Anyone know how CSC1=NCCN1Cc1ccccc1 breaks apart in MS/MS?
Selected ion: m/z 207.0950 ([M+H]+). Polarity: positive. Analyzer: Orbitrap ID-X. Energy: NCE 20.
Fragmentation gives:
{"x": [91.054, 115.032, 134.096, 207.095], "intensity": [45, 3, 4, 100], "ann": ["C7H7+", "C4H7N2S+", "C9H12N+", "C11H15N2S+"]}
